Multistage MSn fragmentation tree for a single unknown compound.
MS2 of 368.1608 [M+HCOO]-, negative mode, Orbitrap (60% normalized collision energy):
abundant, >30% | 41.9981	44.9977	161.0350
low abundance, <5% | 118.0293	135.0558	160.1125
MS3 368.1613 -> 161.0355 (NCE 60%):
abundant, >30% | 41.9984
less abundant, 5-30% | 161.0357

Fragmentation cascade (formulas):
C20H22N3O4- -(C12H17NO2)-> C8H5N2O2-
{"formula": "C19H21N3O2", "smiles": "CC1(C)CN(C(=O)Nc2cccc(C(N)=O)c2)C1c1ccccc1"}
